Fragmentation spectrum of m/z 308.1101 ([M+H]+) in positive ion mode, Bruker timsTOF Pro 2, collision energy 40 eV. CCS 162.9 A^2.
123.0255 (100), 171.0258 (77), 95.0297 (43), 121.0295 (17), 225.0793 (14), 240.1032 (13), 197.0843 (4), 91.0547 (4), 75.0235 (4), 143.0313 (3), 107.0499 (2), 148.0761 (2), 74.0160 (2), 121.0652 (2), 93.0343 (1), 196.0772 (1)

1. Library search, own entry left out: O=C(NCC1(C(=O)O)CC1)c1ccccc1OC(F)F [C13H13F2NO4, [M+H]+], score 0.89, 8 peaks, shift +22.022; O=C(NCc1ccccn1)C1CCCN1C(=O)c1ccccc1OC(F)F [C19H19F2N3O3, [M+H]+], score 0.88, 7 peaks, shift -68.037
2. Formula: C16H15F2NO3
3. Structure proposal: COc1ccc(C)cc1NC(=O)c1ccccc1OC(F)F
4. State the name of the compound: 2-(difluoromethoxy)-N-(2-methoxy-5-methylphenyl)benzamide
